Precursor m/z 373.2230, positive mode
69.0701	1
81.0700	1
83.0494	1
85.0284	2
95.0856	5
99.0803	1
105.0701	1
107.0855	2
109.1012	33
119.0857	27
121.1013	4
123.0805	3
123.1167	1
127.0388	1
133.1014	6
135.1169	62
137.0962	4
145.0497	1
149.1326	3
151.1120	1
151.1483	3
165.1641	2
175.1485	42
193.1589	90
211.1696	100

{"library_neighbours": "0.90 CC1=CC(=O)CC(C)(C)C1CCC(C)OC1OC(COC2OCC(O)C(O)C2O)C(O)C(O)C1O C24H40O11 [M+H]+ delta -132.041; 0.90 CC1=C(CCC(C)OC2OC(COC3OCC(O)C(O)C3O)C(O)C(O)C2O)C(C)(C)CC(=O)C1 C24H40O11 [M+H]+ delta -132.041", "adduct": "[M+H]+", "candidate_formulas": "C16H33FO8 (-0.6 ppm), C19H32O7 (+2.5 ppm), C13H25FN10O2 (+3.0 ppm); 25 CHNOPSFCl formulas within 5 ppm", "formula": "C19H32O7", "fragments": "211.1696 C13H23O2+; 193.1589 C13H21O+; 175.1485 C13H19+; 135.1169 C10H15+; 133.1014 C10H13+; 119.0857 C9H11+; 109.1012 C8H13+; 95.0856 C7H11+", "rdbe": "4", "class": "Fatty acyl glycosides", "np_class": "Terpenoids; Apocarotenoids", "groups": "ketone; alcohol; glycoside", "smiles": "CC1=CC(=O)CC(C)(C)C1CCC(C)OC1OC(CO)C(O)C(O)C1O", "name": "3,5,5-Trimethyl-4-[3-(beta-D-glucopyranosyloxy)butyl]-2-cyclohexene-1-one", "reported_from": "Epimedium sagittatum, Epimedium grandiflorum", "instrument": "Orbitrap ID-X", "collision_energy": "20% (normalized)"}
